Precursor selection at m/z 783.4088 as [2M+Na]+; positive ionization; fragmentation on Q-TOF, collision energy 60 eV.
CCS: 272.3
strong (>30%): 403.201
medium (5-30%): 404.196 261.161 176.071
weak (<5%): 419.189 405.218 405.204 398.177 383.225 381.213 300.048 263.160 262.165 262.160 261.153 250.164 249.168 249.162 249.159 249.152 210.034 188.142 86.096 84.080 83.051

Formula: C23H28N2O3
Smiles: CC(=O)NCc1ccc(C(=O)N2CCCC(CO)(Cc3ccccc3)C2)cc1
Name: N-({4-[3-benzyl-3-(hydroxymethyl)piperidine-1-carbonyl]phenyl}methyl)acetamide
